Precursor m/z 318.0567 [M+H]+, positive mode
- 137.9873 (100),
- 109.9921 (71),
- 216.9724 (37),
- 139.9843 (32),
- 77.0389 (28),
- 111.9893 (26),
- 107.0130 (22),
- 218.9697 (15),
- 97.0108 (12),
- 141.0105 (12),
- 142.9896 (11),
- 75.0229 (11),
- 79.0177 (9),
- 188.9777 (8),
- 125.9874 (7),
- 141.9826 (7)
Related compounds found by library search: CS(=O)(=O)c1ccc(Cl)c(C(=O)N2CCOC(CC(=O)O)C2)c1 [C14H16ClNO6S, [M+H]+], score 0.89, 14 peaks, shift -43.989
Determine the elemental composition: C13H16ClNO4S
Annotate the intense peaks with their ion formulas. 216.9724 C8H6ClO3S+; 188.9777 C7H6ClO2S+; 141.0105 C7H6ClO+; 79.0177 C5H3O+; 77.0389 C6H5+; 75.0229 C6H3+
Diagnostic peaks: 77.0389 = phenyl
Annotated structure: CS(=O)(=O)c1ccc(Cl)c(C(=O)NCC2CCCO2)c1
Which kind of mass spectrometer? Bruker timsTOF Pro 2
Collision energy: 60 eV
CCS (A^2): 172.6
